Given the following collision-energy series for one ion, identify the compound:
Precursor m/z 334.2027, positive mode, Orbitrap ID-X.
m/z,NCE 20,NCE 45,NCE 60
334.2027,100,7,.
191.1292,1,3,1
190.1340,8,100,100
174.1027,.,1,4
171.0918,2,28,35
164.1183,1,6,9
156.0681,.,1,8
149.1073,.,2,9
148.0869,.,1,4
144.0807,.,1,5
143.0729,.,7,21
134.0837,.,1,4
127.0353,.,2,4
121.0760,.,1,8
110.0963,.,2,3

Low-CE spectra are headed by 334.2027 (C20H24N5+); high-CE spectra are headed by 190.1340 (C11H16N3+).
Q: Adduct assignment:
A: [M+H]+
Q: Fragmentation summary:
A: 190.1340 C11H16N3+; 171.0918 C11H11N2+
Q: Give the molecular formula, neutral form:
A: C20H23N5
Q: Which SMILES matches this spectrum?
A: c1ccc2c(N3CCN(c4nc(C)nc(C)c4C)CC3)ccnc2c1
Q: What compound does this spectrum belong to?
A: 4-[4-(2,5,6-trimethylpyrimidin-4-yl)piperazin-1-yl]quinoline
